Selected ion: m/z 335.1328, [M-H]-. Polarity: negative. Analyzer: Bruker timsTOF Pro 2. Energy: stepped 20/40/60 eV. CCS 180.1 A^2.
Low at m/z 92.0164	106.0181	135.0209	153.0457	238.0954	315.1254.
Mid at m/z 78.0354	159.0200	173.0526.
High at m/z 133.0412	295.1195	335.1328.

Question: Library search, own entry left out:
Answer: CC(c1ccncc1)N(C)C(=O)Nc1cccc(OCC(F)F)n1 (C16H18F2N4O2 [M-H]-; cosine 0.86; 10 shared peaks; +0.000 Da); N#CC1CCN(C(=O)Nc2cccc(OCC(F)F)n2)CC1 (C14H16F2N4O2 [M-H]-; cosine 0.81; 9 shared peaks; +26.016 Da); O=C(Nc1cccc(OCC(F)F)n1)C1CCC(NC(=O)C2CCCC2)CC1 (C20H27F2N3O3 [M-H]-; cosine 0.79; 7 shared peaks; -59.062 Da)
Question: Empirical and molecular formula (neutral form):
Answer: C16H18F2N4O2
Question: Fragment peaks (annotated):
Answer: 315.1254 C16H16FN4O2-; 295.1195 C16H15N4O2-; 159.0200 C8H3N2O2-; 133.0412 C7H5N2O-; 78.0354 C5H4N-
Question: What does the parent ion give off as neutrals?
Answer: FH (hydrogen fluoride) to 315.1254
Question: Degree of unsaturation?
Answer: 9
Question: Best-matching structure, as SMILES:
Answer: CC(c1cccnc1)N(C)C(=O)Nc1cccc(OCC(F)F)n1
